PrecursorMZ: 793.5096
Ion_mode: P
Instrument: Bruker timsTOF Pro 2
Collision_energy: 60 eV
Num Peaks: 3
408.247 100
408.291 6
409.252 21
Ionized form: [2M+Na]+
Best-fit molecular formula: C20H31N7O
